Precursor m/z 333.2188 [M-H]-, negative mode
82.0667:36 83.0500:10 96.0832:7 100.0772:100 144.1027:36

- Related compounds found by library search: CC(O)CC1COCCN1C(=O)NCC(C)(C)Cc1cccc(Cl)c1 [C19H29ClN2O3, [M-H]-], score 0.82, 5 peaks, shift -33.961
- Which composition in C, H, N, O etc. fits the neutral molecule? C19H30N2O3
- Which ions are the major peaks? 144.1027 C7H14NO2-, 100.0772 C5H10NO-, 96.0832 C6H10N-, 83.0500 C5H7O-, 82.0667 C5H8N-
- Functional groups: alcohol, urea, benzene ring, morpholine
- Which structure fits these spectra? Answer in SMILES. CC(O)CC1COCCN1C(=O)NCC(C)(C)Cc1ccccc1
- MS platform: Bruker timsTOF Pro 2
- Energy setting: 40 eV
- CCS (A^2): 184.4
